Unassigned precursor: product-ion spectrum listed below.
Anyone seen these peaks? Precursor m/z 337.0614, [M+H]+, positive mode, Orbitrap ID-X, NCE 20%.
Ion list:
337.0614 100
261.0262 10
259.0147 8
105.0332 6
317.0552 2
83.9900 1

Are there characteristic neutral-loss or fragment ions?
105.0332 = benzoyl
Provide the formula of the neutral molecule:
C16H11F3N2OS
RDBE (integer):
11
What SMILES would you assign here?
Cc1cc(C(F)(F)F)nc2sc(C(=O)c3ccccc3)c(N)c12
